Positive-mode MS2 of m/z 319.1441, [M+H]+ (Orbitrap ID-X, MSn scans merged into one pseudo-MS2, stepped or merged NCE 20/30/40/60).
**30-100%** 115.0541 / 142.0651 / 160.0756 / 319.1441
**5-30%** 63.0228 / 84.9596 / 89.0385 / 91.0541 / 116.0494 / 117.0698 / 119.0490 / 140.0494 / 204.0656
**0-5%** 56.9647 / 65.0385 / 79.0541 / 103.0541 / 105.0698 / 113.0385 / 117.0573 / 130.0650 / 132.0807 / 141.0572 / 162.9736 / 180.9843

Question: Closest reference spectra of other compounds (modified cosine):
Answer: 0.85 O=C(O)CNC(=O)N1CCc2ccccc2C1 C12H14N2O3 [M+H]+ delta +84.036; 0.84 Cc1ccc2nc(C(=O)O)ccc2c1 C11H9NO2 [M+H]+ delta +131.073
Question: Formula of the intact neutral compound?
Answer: C20H18N2O2
Question: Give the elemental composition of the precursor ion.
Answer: C20H19N2O2+
Question: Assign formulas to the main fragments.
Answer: 160.0756 C10H10NO+, 142.0651 C10H8N+, 117.0698 C9H9+, 116.0494 C8H6N+, 115.0541 C9H7+
Question: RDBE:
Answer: 13
Question: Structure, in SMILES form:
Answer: Cc1ccc(-c2cc(C(=O)N3CCc4ccccc4C3)no2)cc1
